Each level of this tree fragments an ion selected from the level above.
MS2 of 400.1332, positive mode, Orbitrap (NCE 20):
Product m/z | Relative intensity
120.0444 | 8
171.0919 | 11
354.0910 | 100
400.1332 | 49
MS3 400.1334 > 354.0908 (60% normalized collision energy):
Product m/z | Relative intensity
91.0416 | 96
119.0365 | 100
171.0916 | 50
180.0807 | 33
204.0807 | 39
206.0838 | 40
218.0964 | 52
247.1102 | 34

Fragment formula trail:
C20H22N3O4S+ -(C2H6O)-> C18H16N3O3S+
ADDUCT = [M+H]+
FORMULA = C20H21N3O4S
SMILES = Cc1ccc(-c2cc(C)[nH]n2)cc1S(=O)(=O)Nc1cccc(C(=O)OCC)c1
NAME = ETHYL 3-[2-METHYL-5-(3-METHYL-1H-PYRAZOL-5-YL)BENZENESULFONAMIDO]BENZOATE
